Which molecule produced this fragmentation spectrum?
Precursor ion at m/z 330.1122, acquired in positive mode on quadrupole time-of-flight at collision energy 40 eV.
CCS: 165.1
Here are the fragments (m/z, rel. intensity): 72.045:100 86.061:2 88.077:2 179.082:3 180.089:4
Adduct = [M+H]+
Formula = C13H19N3O5S
Smiles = CN(C)C(=O)Oc1cccc(NS(=O)(=O)N2CCOCC2)c1
